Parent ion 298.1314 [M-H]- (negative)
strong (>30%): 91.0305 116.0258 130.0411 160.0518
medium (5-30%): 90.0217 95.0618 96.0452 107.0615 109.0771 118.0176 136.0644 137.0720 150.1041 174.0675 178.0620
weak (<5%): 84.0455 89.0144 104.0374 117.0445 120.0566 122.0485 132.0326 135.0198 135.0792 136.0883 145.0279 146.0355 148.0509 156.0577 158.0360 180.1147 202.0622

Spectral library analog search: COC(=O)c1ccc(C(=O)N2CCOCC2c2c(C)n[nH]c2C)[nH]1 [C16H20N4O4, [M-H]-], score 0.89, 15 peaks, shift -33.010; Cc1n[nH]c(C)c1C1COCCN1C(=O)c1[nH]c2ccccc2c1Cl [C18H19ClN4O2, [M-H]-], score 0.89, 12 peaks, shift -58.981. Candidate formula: C15H17N5O2. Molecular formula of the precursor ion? C15H16N5O2-. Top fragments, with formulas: 160.0518 C8H6N3O-, 130.0411 C7H4N3-, 91.0305 C5H3N2-. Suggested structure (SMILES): [nH]1c(C#N)ccc1C(=O)N1CCOCC1c1c(C)n[nH]c1C. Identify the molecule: 5-[3-(3,5-dimethyl-1H-pyrazol-4-yl)morpholine-4-carbonyl]-1H-pyrrole-2-carbonitrile. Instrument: Bruker timsTOF Pro 2. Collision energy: 40 eV. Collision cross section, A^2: 170.8.
